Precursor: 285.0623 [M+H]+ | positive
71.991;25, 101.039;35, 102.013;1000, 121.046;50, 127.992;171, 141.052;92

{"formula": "C11H10F2N4OS", "precursor_ion": "C11H11F2N4OS+", "groups": "urea; benzene ring; aryl fluoride", "smiles": "O=C(NCCc1cc(F)cc(F)c1)Nc1cnns1", "name": "1-[2-(3,5-difluorophenyl)ethyl]-3-(1,2,3-thiadiazol-5-yl)urea", "instrument": "Bruker timsTOF Pro 2", "collision_energy": "40 eV", "ccs": "158.4"}
